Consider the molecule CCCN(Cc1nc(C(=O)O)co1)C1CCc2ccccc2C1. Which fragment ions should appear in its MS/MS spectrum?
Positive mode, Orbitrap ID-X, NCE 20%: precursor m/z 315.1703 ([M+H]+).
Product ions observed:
30-100% | 202.1587
5-30% | 72.0804 / 131.0852 / 315.1707
0-5% | 185.0919
